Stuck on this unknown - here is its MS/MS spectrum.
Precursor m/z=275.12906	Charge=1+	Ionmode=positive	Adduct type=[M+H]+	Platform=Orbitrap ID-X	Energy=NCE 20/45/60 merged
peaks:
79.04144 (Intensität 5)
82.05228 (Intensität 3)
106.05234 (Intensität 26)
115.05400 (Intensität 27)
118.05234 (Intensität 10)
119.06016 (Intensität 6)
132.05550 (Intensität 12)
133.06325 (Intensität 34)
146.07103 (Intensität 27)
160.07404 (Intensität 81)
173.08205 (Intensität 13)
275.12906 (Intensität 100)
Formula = C17H14N4
Smiles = C(#Cc1ccccc1)CNc1ccc(-n2cncn2)cc1
